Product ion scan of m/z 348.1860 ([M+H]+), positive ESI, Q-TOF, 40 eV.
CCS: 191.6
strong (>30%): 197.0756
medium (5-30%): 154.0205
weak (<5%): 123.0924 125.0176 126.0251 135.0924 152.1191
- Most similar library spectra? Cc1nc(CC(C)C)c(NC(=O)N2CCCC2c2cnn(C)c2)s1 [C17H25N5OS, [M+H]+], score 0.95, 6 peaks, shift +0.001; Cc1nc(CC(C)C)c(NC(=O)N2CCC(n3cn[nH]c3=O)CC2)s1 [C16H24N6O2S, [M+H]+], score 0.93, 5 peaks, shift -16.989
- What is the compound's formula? C17H25N5OS
- Loss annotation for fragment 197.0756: C8H13N3
- Propose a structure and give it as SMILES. Cc1nc(CC(C)C)c(NC(=O)N2CCC(c3cnn(C)c3)C2)s1
- Name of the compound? 3-(1-methyl-1H-pyrazol-4-yl)-N-[2-methyl-4-(2-methylpropyl)-1,3-thiazol-5-yl]pyrrolidine-1-carboxamide
